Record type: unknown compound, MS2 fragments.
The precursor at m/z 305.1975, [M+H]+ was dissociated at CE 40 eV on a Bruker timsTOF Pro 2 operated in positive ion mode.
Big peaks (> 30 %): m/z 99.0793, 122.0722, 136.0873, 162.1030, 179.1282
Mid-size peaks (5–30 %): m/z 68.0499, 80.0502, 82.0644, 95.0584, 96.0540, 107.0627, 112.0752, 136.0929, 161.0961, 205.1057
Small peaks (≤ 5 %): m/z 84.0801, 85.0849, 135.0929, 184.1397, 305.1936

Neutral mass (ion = [M+H]+): 305.1975 - 1.0073 = 304.1902 Da.
13 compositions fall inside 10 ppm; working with C16H24N4O2 (+1.0 ppm; RDBE 7).
Here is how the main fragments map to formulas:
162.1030 C9H12N3+, loss of C7H13NO2
161.0961 C11H13O+, loss of C5H12N4O
136.0873 C7H10N3+, loss of C9H15NO2
122.0722 C6H8N3+, loss of C10H17NO2
99.0793 C6H11O+, loss of C10H14N4O
82.0644 C5H8N+, loss of C11H17N3O2
68.0499 C4H6N+, loss of C12H19N3O2
Compound: 1-(2-methyloxane-3-carbonyl)-4-(pyridazin-3-yl)-1,4-diazepane. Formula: C16H24N4O2. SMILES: CC1OCCCC1C(=O)N1CCCN(c2cccnn2)CC1.
